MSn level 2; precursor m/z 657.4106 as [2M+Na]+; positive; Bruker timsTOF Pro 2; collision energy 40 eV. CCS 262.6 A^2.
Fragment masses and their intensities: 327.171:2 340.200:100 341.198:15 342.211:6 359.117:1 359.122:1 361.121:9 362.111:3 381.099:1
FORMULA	C18H27N3O2
FRAGMENTS	340.200 C18H27N3NaO2+
